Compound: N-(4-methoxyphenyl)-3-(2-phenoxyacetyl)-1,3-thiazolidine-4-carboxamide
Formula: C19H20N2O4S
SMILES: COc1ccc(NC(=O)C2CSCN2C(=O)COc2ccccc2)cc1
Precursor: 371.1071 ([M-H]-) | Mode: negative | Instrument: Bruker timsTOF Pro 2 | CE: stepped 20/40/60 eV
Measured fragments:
**medium [5-30%]** 107.038 [C6H5NO-], 134.025 [C7H4NO2-], 176.059 [C9H8N2O2-], 208.044 [C10H10NO2S-], 237.070 [C11H13N2O2S-]
**tall [30-100%]** 93.035 [C6H5O-], 191.083 [C10H11N2O2-], 231.078 [C12H11N2O3-]
